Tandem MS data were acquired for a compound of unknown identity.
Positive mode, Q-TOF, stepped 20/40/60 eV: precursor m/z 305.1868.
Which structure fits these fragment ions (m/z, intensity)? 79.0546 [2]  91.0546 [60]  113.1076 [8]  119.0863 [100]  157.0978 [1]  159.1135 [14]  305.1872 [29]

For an [M+H]+ ion, the uncharged species has mass 305.1868 - 1.0073 = 304.1795 Da.
Of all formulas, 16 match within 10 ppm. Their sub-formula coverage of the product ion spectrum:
C17H24N2O3 +2.7 ppm, 100%
C11H25N6O2P +6.1 ppm, 100%
C10H21FN8O2 +7.8 ppm, 100%
Rather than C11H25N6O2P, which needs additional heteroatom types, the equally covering C17H24N2O3 is selected (+2.7 ppm, RDBE 7).
Assign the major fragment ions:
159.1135 C7H15N2O2+, loss of C10H10O
119.0863 C9H11+, loss of C8H14N2O3
113.1076 C6H13N2+, loss of C11H12O3
Proposed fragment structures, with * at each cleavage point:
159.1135 *N1CCN(C(C)C(=O)O)CC1
119.0863 *C(C)(C)c1ccccc1
113.1076 *C(C)N1CCN(*)CC1
The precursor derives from 2-[4-(2-methyl-2-phenylpropanoyl)piperazin-1-yl]propanoic acid (C17H24N2O3), SMILES CC(C(=O)O)N1CCN(C(=O)C(C)(C)c2ccccc2)CC1.
